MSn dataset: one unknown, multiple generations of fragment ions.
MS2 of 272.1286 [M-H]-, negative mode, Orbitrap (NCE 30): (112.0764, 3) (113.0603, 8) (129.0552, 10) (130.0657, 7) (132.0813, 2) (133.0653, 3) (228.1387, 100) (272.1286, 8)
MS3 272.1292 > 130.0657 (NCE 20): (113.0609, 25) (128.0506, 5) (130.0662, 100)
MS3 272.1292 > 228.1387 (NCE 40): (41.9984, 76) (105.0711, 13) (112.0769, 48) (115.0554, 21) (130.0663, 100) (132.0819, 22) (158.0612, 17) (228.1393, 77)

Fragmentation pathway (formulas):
C16H18NO3- -(C7H10O3)-> C9H8N-
C16H18NO3- -(CO2)-> C15H18NO-
FORMULA: C16H19NO3
SMILES: CCC1(C(=O)N2CCc3c(cccc3C(=O)O)C2)CC1
